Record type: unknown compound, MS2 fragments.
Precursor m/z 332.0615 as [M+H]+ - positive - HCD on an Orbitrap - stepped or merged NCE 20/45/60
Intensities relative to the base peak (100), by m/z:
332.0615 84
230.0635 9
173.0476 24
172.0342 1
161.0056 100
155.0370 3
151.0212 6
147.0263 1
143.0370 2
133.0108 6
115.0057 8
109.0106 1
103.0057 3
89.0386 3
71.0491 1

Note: [M+H]+ assumed; M = 332.0615 - 1.0073 = 331.0542 Da.
Of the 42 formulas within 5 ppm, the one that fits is C16H14ClN3OS (-1.2 ppm, RDBE 11).
Major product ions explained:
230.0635 C13H12NOS+, loss of C3H3ClN2
161.0056 C9H5OS+, loss of C7H10ClN3
155.0370 C7H8ClN2+, loss of C9H7NOS
133.0108 C8H5S+, loss of C8H10ClN3O
115.0057 C4H4ClN2+, loss of C12H11NOS
Structural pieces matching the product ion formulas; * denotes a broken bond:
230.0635 *CC1CN(C(=O)c2cc3ccccc3s2)C1
161.0056 *C(=O)c1cc2ccccc2s1
155.0370 *CC(C*)Cn1cc(Cl)cn1
133.0108 *c1cc2ccccc2s1
Identified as O=C(c1cc2ccccc2s1)N1CC(Cn2cc(Cl)cn2)C1 (molecular formula C16H14ClN3OS).
